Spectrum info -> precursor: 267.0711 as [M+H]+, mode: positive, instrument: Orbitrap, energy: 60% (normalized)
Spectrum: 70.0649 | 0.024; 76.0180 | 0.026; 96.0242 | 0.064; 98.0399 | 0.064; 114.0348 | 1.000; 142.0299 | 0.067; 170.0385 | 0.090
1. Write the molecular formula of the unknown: C11H11FN4OS
2. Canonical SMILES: CCCc1nnc(NC(=O)c2ccc(F)cn2)s1
